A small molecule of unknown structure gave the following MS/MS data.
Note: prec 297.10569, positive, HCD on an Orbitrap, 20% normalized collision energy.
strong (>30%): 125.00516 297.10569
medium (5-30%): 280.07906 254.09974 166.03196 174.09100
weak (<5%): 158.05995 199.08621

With [M+H-H2O]+ as the ion type, we get M = 297.10569 + 17.0033 = 314.1090.
Q: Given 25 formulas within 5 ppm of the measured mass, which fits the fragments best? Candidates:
C8H20FN6O2PS -0.1 ppm, 100%
C17H18N2O2S +0.3 ppm, 100%
C9H20ClFN6OS -0.7 ppm, 22%
C14H19FN2O3S -3.4 ppm, 95%
Parsimony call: C17H18N2O2S (+0.3 ppm, RDBE 10) beats C8H20FN6O2PS, which covers the fragments equally but needs more heteroatom kinds.
Product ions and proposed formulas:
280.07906 C17H14NOS+, loss of ammonia (H3N)
174.09100 C11H12NO+, loss of C6H5NS
166.03196 C8H8NOS+, loss of C9H9N
158.05995 C10H8NO+, loss of C7H9NS
125.00516 C6H5OS+, loss of C11H12N2
Best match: C(O)(CNC(=O)c1cc(C)cs1)c1cn(C)c2ccccc12 [C17H18N2O2S]
